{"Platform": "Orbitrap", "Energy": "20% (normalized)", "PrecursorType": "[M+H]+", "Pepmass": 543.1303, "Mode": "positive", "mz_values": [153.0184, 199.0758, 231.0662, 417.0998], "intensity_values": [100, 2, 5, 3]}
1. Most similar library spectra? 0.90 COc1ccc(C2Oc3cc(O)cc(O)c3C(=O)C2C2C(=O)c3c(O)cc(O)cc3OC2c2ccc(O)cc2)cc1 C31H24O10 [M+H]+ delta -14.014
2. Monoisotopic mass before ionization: 542.1213
3. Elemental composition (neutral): C30H22O10
4. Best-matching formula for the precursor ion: C30H23O10+
5. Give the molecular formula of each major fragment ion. 417.0998 C24H17O7+; 231.0662 C13H11O4+; 153.0184 C7H5O4+
6. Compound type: Biflavonoids and polyflavonoids
7. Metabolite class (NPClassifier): Shikimates and Phenylpropanoids; Flavonoids; Flavanones
8. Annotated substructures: ketone, phenol, benzene ring
9. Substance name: Chamaejasmine
10. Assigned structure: c12c(O)cc(O)cc1OC(c1ccc(O)cc1)C(C1C(=O)c3c(O)cc(O)cc3OC1c1ccc(O)cc1)C2=O
11. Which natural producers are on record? Stellera chamaejasme, Wikstroemia sikokiana, Diphysa robinioides, Diphysa americana and 4 more
